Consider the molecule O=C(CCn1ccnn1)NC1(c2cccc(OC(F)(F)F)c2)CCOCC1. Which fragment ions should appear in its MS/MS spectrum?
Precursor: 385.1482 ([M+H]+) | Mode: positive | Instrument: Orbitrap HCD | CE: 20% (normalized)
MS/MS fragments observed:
(72.044,121)
(141.077,999)
(151.075,204)
(245.078,99)
